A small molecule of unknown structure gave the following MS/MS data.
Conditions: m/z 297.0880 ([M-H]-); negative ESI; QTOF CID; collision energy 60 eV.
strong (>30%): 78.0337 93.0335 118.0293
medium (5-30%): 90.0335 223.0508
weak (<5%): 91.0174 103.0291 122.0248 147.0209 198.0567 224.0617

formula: C16H14N2O4
name: 5-[(3,4-dihydro-2H-1-benzopyran-4-yl)carbamoyl]pyridine-2-carboxylic acid
smiles: O=C(NC1CCOc2ccccc21)c1ccc(C(=O)O)nc1
